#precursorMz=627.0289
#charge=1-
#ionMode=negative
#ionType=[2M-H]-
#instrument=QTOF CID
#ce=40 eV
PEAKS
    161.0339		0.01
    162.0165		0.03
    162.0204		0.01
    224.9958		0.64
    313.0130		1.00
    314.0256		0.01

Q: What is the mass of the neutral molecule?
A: 314.0184
Q: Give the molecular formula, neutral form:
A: C9H9F3N2O5S
Q: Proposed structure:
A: O=C(O)C(O)CNS(=O)(=O)c1cccnc1C(F)(F)F
